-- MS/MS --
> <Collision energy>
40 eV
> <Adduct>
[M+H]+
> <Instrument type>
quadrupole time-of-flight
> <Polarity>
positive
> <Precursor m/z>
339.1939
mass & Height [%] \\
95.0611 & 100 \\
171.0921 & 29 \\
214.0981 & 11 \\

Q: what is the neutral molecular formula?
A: C18H22N6O
Q: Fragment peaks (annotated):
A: 214.0981 C12H12N3O+, 171.0921 C11H11N2+, 95.0611 C5H7N2+
Q: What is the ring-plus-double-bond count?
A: 11
Q: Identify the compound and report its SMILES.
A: CN(Cc1cnn(C)c1)C(=O)NCCc1ccn(-c2ccccc2)n1
